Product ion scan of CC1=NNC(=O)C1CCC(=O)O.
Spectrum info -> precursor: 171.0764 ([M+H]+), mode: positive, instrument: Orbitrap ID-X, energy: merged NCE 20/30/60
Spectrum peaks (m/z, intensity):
      mass  rel. int.      label
================================
    42.034          6     C2H4N+
    54.047          7      C4H6+
    56.050          3     C3H6N+
    57.045         11    C2H5N2+
    68.050          5     C4H6N+
    82.042          2     C5H6O+
    83.061          2    C4H7N2+
   111.055        100   C5H7N2O+
   125.071          3   C6H9N2O+
   153.066         62  C7H9N2O2+
   171.077          5 C7H11N2O3+
